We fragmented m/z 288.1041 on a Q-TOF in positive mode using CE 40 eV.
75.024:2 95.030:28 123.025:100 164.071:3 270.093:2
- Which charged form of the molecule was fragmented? [M+H]+
- Formulas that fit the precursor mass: C7H16F2N5O3P (+3.3 ppm), C16H14FNO3 (+3.7 ppm), C11H15ClFN5O (+6.6 ppm); 34 CHNOPSFCl formulas within 10 ppm
- What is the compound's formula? C16H14FNO3
- SMILES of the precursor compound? O=C(Nc1ccc2c(c1)OCCCO2)c1ccc(F)cc1
